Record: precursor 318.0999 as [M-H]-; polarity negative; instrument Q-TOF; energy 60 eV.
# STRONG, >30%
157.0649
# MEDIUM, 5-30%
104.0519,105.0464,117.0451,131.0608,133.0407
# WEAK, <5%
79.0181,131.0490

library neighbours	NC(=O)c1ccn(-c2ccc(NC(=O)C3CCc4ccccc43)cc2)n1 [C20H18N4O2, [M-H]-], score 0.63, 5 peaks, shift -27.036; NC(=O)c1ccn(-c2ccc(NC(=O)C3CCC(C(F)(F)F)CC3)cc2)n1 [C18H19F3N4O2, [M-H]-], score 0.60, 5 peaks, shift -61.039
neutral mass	319.1069
formula	C17H13N5O2
fragments	133.0407 C7H5N2O-, 117.0451 C7H5N2-, 105.0464 C6H5N2-, 104.0519 C7H6N-
groups	amide, benzene ring, furan, imidazole, pyrazole
smiles	c1cncn1-c1ccc(NC(=O)c2cn[nH]c2-c2ccco2)cc1
